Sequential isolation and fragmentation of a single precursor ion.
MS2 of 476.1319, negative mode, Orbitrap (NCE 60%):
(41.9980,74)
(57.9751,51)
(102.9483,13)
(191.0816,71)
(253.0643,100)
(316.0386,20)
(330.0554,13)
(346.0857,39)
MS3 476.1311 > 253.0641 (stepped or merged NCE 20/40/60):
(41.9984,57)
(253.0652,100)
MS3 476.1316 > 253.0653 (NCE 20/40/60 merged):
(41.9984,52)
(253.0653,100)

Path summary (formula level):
C22H26N3O5S2- -(C11H13NO2S)-> C11H13N2O3S-
C22H26N3O5S2- -(C11H13NO2S)-> C11H13N2O3S-
Adduct	[M-H]-
Formula	C22H27N3O5S2
Smiles	c1(OC)c(CNC(=O)CSC2=NS(=O)(=O)c3ccccc3N2CCCC)cccc1OC
